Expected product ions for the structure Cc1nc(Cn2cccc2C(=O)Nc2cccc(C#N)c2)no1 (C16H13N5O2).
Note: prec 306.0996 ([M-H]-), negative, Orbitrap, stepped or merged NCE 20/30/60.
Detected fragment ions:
strong (>30%): 41.9979 [CNO-] 135.0189 117.0449 [C7H5N2-] 66.0342 [C4H4N-] 306.0978 [C16H12N5O2-]
medium (5-30%): 222.0657 [C13H8N3O-] 210.0657 [C12H8N3O-] 121.0398 [C6H5N2O-] 109.0398 [C5H5N2O-]
weak (<5%): 195.0549 167.0602 [C11H7N2-] 192.0553 [C12H6N3-]
